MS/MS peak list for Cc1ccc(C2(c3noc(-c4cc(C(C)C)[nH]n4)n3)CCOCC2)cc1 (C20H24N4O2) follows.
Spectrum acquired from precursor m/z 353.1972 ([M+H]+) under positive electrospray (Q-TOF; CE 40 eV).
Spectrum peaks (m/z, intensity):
83.050 83
91.055 38
105.070 187
117.071 190
119.086 129
131.083 120
137.071 999
142.078 51
145.102 138
155.084 42
170.097 63
172.112 118
173.099 124
200.108 182
CCS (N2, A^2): 191.8
